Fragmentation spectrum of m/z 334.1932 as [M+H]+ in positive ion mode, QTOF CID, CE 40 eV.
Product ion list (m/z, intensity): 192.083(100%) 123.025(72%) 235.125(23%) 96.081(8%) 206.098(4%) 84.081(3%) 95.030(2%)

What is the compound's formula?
C18H24FN3O2
What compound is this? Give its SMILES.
O=C(NC1CCN(CC(=O)N2CCCC2)CC1)c1ccccc1F
